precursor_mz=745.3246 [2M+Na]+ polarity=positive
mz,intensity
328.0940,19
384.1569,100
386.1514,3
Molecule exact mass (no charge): 361.1669
Which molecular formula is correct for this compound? C18H24ClN5O
RDBE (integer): 9
Instrument: Bruker timsTOF Pro 2
Collision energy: stepped 20/40/60 eV
Collision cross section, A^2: 277.4
